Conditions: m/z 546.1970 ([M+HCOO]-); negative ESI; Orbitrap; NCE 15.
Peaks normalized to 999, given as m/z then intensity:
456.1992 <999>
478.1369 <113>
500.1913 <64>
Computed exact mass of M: 501.1988. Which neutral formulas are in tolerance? C25H26F3N5O3 (0.0 ppm), C16H32ClF4N5O6 (+2.1 ppm), C17H33FN5O9P (-2.4 ppm), C22H42Cl2NO3PS (-2.4 ppm), C25H29F2N5O2S (-4.4 ppm); 140 CHNOPSFCl formulas within 5 ppm. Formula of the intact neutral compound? C25H26F3N5O3. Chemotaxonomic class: Benzene and substituted derivatives / Anilides. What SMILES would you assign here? n1c(Cc2ccc(NC(=O)c3ccc(C(F)(F)F)cc3)cc2)nc(N(C)C)c(CC(=O)O)c1N(C)C.
